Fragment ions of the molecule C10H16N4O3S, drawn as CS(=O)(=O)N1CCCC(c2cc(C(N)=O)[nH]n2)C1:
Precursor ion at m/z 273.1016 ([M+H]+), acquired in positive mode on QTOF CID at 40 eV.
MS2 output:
256.0756 100 C10H14N3O3S+
178.0978 15 C9H12N3O+
161.0718 13 C9H9N2O+
149.0710 7 C8H9N2O+
148.0873 8 C8H10N3+
132.0681 7 C8H8N2+
121.0785 12
121.0639 21
120.0812 8 C8H10N+
120.0686 17 C7H8N2+
120.0556 11 C6H6N3+
119.0611 13 C7H7N2+
109.0764 8 C6H9N2+
95.0606 6 C5H7N2+
83.0734 16 C5H9N+
